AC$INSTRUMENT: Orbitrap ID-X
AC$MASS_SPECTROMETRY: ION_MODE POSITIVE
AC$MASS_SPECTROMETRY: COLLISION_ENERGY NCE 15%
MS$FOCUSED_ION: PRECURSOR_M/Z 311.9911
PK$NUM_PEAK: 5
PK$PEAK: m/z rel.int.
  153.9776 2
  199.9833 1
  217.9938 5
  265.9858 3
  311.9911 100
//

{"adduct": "[M+H]+", "formula": "C13H10ClNO2S2", "precursor_ion": "C13H11ClNO2S2+", "groups": "carboxylic acid; thioether; benzene ring; pyridine; aryl chloride", "smiles": "O=C(O)CSc1cccnc1Sc1ccc(Cl)cc1"}
